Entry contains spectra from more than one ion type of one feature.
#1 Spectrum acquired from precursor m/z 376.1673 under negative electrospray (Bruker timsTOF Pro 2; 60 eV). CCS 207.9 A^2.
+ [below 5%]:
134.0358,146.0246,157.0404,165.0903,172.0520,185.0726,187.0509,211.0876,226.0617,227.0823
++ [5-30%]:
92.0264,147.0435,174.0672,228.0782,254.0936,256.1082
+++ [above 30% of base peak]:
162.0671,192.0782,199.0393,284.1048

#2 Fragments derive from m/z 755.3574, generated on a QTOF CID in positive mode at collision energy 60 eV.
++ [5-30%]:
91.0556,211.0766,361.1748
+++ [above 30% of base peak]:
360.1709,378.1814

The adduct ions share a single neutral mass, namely 377.1746 from 376.1673 as [M-H]-; 377.1751 from 755.3574 as [2M+H]+.
1. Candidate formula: C22H23N3O3
2. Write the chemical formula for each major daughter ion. from the [2M+H]+ precursor, 378.1814 C22H24N3O3+; 360.1709 C22H22N3O2+; 211.0766 C14H11O2+; 91.0556 C7H7+
3. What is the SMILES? C(=O)(Nc1cc(C2CCOCC2)[nH]n1)c1cccc(OCc2ccccc2)c1
